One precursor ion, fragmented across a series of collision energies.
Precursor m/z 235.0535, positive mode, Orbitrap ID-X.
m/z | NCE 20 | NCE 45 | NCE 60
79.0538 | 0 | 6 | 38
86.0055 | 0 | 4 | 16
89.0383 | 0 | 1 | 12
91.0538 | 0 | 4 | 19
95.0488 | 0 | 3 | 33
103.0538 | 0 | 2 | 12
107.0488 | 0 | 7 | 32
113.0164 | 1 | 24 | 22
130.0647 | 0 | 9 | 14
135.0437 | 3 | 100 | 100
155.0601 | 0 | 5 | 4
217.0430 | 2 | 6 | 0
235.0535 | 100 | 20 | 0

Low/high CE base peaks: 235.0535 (C11H11N2O2S+) / 135.0437 (C8H7O2+).
ADDUCT: [M+H]+
FRAGMENTS: 135.0437 C8H7O2+, 113.0164 C4H5N2S+, 107.0488 C7H7O+, 103.0538 C8H7+, 95.0488 C6H7O+, 91.0538 C7H7+, 89.0383 C7H5+, 86.0055 C3H4NS+
FORMULA: C11H10N2O2S
SMILES: c1(C(=O)O)cccc(Cc2cnc(N)s2)c1
NAME: 3-[(2-amino-1,3-thiazol-5-yl)methyl]benzoic acid
